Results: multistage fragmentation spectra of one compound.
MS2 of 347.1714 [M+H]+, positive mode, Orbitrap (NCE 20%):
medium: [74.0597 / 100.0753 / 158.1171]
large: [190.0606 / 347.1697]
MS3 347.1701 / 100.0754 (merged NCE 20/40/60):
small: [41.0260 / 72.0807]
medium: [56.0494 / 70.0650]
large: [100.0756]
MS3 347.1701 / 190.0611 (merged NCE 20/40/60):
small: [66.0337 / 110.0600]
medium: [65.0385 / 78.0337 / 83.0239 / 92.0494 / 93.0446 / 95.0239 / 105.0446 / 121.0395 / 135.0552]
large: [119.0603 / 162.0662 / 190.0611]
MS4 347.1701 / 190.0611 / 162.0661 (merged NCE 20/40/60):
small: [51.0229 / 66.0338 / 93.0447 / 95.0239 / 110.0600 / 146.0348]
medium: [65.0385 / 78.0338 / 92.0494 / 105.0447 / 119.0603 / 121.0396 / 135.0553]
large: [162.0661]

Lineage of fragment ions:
C17H23N4O4+, minus C12H13N3O3 gives C5H10NO+
C17H23N4O4+, minus C8H15NO2 gives C9H8N3O2+, minus CO gives C8H8N3O+
Elemental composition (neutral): C17H22N4O4. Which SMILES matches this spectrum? Cn1nc(-c2ccco2)cc1NC(=O)N1CCOC2(CCCOC2)C1.
